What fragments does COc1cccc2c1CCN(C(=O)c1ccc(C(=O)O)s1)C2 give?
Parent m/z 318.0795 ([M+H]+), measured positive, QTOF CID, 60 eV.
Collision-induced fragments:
strong (>30%): 82.995 [C4H3S+] 110.990 [C5H3OS+] 154.980 [C6H3O3S+]
medium (5-30%): 91.054 [C7H7+] 105.070 [C8H9+] 112.986
weak (<5%): 77.038 [C6H5+] 79.054 [C6H7+] 115.054 [C9H7+] 146.060 [C9H8NO+] 147.067 156.975
